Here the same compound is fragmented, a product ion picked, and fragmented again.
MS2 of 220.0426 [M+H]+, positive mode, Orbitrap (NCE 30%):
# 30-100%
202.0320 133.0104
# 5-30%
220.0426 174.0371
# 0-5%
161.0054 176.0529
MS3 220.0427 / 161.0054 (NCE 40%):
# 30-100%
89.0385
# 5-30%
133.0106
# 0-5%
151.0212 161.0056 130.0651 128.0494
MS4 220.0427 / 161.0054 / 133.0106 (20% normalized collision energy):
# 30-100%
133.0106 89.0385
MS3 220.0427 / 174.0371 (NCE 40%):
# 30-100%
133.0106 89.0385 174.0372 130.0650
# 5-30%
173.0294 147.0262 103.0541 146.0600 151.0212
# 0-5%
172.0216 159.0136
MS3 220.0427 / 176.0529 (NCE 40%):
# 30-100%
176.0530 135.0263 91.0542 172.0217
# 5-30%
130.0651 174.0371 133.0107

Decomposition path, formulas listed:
C11H10NO2S+, minus C2H5NO gives C9H5OS+, minus CO gives C8H5S+
C11H10NO2S+, minus CH2O2 gives C10H8NS+
C11H10NO2S+, minus CO2 gives C10H10NS+
1. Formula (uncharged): C11H9NO2S
2. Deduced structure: c1cccc(-c2nc(C)sc2C(=O)O)c1
